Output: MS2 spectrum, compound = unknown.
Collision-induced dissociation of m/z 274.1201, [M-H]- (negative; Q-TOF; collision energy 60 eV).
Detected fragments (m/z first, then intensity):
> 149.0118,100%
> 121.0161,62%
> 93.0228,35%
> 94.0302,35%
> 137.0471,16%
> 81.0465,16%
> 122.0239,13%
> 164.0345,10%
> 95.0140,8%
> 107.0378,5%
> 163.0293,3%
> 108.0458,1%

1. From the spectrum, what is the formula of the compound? C14H17N3O3
2. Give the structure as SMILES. COc1cc(NC(=O)Cn2cc(C)cn2)cc(OC)c1
